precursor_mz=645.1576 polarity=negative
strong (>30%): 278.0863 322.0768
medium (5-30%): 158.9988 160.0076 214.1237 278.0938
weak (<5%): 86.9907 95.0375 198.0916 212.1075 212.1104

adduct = [2M-H]-
formula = C15H17NO5S
smiles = Cc1ccccc1C(C)N(C)S(=O)(=O)c1ccc(C(=O)O)o1
name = 5-{methyl[(1R)-1-(2-methylphenyl)ethyl]sulfamoyl}furan-2-carboxylic acid
instrument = Bruker timsTOF Pro 2
collision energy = 20/40/60 eV combined
ccs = 243.4
